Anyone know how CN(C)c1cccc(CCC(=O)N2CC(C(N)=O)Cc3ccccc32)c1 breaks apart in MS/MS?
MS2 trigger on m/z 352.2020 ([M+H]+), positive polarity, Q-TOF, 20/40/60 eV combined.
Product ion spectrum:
(91.0544,0.083) [C7H7+]
(118.0655,0.087) [C8H8N+]
(132.0811,0.149) [C9H10N+]
(133.0888,0.160) [C9H11N+]
(134.0967,0.989) [C9H12N+]
(148.1124,0.342) [C10H14N+]
(176.1076,1.000) [C11H14NO+]
(352.2027,0.431) [C21H26N3O2+]
Ion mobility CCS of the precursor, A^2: 180.1
